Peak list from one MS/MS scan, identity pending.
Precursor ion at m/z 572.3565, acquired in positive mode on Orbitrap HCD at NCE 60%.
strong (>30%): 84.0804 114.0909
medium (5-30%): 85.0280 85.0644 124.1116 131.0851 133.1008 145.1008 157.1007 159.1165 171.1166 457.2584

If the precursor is [M+H]+, then M = 572.3565 - 1.0073 = 571.3492 Da.
We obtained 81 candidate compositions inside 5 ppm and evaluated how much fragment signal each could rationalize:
C34H50FNO3S -0.6 ppm, 100%
C32H44F3N5O -1.0 ppm, 95%
C27H50FN7OS2 -1.8 ppm, 95%
C33H49NO7 -2.9 ppm, 100%
Tie-break: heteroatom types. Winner C33H49NO7 (-2.9 ppm, RDBE 10); runner-up C34H50FNO3S needs more element kinds.
Peak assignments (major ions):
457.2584 C27H37O6+, loss of C6H13NO
171.1166 C13H15+, loss of C20H35NO7
159.1165 C12H15+, loss of C21H35NO7
157.1007 C12H13+, loss of C21H37NO7
133.1008 C10H13+, loss of C23H37NO7
131.0851 C10H11+, loss of C23H39NO7
124.1116 C8H14N+, loss of C25H36O7
114.0909 C6H12NO+, loss of C27H38O6
84.0804 C5H10N+, loss of C28H40O7; tetrahydropyridinium (piperidine type)
Molecule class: Benzenoids > Fluorenes
Compound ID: Veratrosine; molecular formula C33H49NO7; SMILES Cc1c(C(C)C2NCC(C)CC2O)ccc2c1CC1C2CC=C2CC(OC3OC(CO)C(O)C(O)C3O)CCC21C
The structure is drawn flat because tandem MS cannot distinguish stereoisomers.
